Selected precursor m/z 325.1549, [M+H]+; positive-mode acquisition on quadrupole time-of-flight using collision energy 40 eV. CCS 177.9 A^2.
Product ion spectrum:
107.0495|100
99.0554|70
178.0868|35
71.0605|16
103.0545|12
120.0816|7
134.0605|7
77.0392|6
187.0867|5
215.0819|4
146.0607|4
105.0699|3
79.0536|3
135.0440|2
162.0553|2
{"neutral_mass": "324.1474", "precursor_ion": "C19H21N2O3+", "fragments": "178.0868 C10H12NO2+; 107.0495 C7H7O+; 99.0554 C4H7N2O+", "diagnostic_ions": "77.0392 = phenyl", "formula": "C19H20N2O3", "rdbe": "11", "groups": "amide, lactam, phenol, benzene ring, piperazine", "name": "4-[2-(3-hydroxyphenyl)acetyl]-3-(2-methylphenyl)piperazin-2-one", "smiles": "Cc1ccccc1C1C(=O)NCCN1C(=O)Cc1cccc(O)c1"}
